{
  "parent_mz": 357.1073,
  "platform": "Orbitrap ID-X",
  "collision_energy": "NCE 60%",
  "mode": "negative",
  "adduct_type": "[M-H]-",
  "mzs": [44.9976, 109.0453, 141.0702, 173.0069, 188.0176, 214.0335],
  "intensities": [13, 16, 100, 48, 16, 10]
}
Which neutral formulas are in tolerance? C22H18N2OS (+1.7 ppm), C13H18F4N2O5 (-1.7 ppm), C19H16F6 (-2.9 ppm), C20H20FO3P (+3.3 ppm); 51 CHNOPSFCl formulas within 5 ppm. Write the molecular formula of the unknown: C22H18N2OS. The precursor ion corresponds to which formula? C22H17N2OS-. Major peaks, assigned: 214.0335 C12H8NOS-. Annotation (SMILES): O=C(Cc1cccc2ccccc12)NCc1cncc(-c2ccsc2)c1.
